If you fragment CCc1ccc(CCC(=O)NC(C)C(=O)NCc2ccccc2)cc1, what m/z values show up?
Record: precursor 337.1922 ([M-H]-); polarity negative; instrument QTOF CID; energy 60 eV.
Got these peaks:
>30%: 77.0397 [C6H5-] 177.1029 [C10H13N2O-]. 5-30%: 104.0502 [C7H6N-] 106.0672 [C7H8N-] 160.0763 [C10H10NO-]. <5%: 116.0516 [C8H6N-] 132.0450 [C8H6NO-].
